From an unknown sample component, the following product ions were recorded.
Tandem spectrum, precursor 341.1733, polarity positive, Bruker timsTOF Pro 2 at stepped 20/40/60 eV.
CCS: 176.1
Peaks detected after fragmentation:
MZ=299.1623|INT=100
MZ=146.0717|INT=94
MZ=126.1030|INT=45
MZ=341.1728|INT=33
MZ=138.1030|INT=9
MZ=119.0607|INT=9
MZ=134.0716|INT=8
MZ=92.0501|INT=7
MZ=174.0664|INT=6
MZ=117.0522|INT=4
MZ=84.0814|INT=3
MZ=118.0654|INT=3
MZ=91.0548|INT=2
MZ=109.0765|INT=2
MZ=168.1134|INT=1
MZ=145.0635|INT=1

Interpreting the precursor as [M+H]+ gives M = 341.1733 - 1.0073, i.e. 340.1660 Da.
45 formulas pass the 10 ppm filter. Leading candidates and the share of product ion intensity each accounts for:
C14H21FN6O3 +0.3 ppm, 100%
C17H20N6O2 +3.7 ppm, 100%
C12H21ClN10 +6.2 ppm, 96%
C14H24N6O2S -6.2 ppm, 66%
Candidate C17H20N6O2 preferred (+3.7 ppm, RDBE 11); candidates such as C14H21FN6O3 achieve the same coverage only with more heteroatom kinds.
Taking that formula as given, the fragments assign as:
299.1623 C15H19N6O+, loss of ketene (C2H2O)
146.0717 C8H8N3+, loss of C9H13N3O2
138.1030 C7H12N3+, loss of C10H9N3O2
126.1030 C6H12N3+, loss of C11H9N3O2
119.0607 C7H7N2+, loss of C10H14N4O2
Confirmed: c12cnn(Cc3nc(C4CCCN(C(C)=O)C4)no3)c1ncc(C)c2 (C17H20N6O2).
No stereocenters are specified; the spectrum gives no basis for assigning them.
